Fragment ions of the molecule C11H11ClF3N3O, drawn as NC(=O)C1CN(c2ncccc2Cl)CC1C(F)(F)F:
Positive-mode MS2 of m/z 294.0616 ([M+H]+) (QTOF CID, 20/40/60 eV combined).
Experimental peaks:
strong (>30%): 277.0363 294.0619
medium (5-30%): 111.9954 141.0221 189.0221 209.0281 229.0346 237.0231 249.0407 257.0298 259.0254
weak (<5%): 76.0185
